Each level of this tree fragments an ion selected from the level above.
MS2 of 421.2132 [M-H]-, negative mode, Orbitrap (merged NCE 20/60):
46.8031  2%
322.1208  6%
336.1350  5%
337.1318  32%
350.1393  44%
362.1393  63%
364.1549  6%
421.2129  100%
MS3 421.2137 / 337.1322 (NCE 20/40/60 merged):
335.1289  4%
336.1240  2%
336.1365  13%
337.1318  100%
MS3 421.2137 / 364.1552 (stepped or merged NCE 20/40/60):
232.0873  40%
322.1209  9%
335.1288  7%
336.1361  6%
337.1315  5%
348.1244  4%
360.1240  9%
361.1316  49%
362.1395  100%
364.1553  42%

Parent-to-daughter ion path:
C26H25N6-, minus C5H10N gives C21H15N5-
C26H25N6-, minus C3H7N gives C23H18N5-
Q: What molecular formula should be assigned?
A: C26H26N6
Q: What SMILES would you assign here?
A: Cc1ccc(-c2nc3ccc(-c4nc5ccc(N6CCN(C)CC6)cc5[nH]4)cc3[nH]2)cc1
